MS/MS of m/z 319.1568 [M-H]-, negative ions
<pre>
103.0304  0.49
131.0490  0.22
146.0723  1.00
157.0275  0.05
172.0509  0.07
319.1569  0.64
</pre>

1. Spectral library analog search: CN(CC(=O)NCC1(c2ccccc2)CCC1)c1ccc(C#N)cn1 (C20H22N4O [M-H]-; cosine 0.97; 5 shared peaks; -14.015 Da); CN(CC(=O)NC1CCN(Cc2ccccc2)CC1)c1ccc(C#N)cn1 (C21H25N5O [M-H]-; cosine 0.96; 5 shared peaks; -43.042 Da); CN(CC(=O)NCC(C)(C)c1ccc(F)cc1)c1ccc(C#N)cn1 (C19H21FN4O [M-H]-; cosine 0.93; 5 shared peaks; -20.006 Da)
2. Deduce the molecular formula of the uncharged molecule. C19H20N4O
3. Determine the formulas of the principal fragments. 172.0509 C9H6N3O-, 157.0275 C8H3N3O-, 146.0723 C8H8N3-, 131.0490 C9H7O-, 103.0304 C6H3N2-
4. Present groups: amide, nitrile, benzene ring, pyridine
5. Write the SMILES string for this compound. CN(CC(=O)NCC1(c2ccccc2)CC1)c1ccc(C#N)cn1
6. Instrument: Bruker timsTOF Pro 2
7. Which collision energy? stepped 20/40/60 eV
8. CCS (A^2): 180.1
